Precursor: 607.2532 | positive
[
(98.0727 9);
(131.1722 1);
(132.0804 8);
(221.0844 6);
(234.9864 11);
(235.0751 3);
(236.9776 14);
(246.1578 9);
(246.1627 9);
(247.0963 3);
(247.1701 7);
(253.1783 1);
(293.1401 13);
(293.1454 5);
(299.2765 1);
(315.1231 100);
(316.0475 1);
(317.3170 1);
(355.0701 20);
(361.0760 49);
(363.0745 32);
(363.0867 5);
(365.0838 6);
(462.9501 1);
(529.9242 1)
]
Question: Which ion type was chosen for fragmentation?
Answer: [2M+Na]+
Question: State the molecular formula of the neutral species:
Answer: C17H16N4O
Question: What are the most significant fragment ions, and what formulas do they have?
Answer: 132.0804 C9H10N+
Question: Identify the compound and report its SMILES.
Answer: N#Cc1cccc(C2(NC(=O)CCc3cnccn3)CC2)c1
Question: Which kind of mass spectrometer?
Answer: Bruker timsTOF Pro 2
Question: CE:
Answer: 40 eV
Question: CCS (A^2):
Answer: 228.5
